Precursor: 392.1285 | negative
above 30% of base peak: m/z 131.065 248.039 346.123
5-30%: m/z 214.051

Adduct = [M+HCOO]-
Formula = C17H21N3O3S
Smiles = CCN=C1SC(CC(=O)Nc2ccc(C(C)=O)cc2)C(=O)N1CC
Instrument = Orbitrap ID-X
Collision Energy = NCE 20%
